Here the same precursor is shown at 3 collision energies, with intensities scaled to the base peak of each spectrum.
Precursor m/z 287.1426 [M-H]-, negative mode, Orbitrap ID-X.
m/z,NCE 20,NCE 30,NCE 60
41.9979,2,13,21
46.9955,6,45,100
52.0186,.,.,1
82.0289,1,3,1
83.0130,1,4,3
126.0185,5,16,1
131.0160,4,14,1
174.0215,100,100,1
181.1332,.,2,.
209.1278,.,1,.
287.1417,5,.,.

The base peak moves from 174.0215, C6H8NO3S-, at the lowest energy to 46.9955, CH3S-, at the highest.
Formula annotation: C13H24N2O3S. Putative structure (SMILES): CSCCC(NC(=O)N1CC(C)CC(C)C1)C(=O)O.
